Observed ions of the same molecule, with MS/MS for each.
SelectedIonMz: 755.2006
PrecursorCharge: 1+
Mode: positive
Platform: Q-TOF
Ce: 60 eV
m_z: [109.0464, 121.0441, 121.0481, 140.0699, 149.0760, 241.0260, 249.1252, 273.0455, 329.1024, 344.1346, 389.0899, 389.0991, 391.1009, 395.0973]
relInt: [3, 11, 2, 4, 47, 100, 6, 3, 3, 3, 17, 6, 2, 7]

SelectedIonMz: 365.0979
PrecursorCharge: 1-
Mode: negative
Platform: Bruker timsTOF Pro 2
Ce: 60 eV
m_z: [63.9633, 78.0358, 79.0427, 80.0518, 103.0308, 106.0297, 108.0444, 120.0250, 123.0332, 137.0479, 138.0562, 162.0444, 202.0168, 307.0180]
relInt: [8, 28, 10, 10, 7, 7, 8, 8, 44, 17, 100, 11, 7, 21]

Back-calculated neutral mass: 366.1057 from 755.2006 as [2M+Na]+; 366.1052 from 365.0979 as [M-H]-.
- Top-ranked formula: C17H19FN2O4S
- Write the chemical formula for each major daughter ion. from the [2M+Na]+ precursor, 149.0760 C10H10F+; 140.0699 C7H10NO2+; 121.0441 C8H6F+
- Identify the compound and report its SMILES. COC(=O)c1cc(S(=O)(=O)NC2(c3ccc(F)cc3)CCC2)cn1C
